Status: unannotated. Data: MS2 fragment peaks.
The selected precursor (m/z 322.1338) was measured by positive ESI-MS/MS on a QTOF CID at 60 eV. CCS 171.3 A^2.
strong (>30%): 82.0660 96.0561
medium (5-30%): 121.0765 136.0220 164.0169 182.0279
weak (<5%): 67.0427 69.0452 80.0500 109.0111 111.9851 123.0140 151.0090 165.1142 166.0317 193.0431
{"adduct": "[M+H]+", "formula": "C14H19N5O2S", "groups": "ester; tertiary amine; pyrrolidine; thiazole", "name": "ethyl 2-{1-[(1-methyl-1H-1,2,4-triazol-5-yl)methyl]pyrrolidin-2-yl}-1,3-thiazole-4-carboxylate", "smiles": "CCOC(=O)c1csc(C2CCCN2Cc2ncnn2C)n1"}
